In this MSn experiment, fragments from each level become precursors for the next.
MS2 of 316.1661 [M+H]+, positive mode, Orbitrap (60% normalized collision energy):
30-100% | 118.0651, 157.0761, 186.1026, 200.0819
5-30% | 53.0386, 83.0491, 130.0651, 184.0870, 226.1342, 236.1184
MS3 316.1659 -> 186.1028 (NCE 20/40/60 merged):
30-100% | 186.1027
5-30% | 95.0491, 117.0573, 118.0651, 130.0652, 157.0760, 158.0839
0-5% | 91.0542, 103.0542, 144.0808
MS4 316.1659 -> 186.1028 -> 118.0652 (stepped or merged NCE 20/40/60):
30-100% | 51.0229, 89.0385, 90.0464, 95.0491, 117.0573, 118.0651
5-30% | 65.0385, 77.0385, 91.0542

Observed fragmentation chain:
C17H22N3O3+ -(C6H10O3)-> C11H12N3+
formula	C17H21N3O3
smiles	COC1(C(=O)Nc2cc(C)n(-c3ccccc3)n2)CCOCC1
